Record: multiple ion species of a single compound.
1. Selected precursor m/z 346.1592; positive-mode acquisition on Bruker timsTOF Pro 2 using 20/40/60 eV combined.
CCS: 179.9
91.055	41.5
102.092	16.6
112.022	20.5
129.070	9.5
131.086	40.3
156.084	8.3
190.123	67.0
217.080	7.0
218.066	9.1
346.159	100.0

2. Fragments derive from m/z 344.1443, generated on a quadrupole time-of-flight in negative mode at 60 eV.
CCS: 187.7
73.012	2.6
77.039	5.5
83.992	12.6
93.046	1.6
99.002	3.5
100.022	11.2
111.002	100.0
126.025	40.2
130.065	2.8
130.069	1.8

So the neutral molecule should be 345.1519 from 346.1592 as [M+H]+; 345.1516 from 344.1443 as [M-H]-.
What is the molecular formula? C18H23N3O2S. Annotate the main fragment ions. from the [M-H]- precursor, 126.025 C5H6N2S-, 111.002 C4H3N2S-, 100.022 C4H6NS-, 83.992 C3H2NS-, 77.039 C6H5-. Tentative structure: CCc1ncsc1NC(=O)C(c1ccccc1)N1CCC(O)CC1.
